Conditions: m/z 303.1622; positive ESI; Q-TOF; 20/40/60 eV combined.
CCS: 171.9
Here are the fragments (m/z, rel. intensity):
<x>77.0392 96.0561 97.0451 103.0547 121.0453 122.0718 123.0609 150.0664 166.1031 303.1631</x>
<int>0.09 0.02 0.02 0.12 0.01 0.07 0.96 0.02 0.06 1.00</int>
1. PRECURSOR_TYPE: [M+H]+
2. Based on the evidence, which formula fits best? C16H19FN4O
3. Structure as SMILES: Cc1ccc(F)cc1CN(C)C(=O)C1CCc2nncn2C1
4. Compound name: N-[(5-fluoro-2-methylphenyl)methyl]-N-methyl-5H,6H,7H,8H-[1,2,4]triazolo[4,3-a]pyridine-6-carboxamide
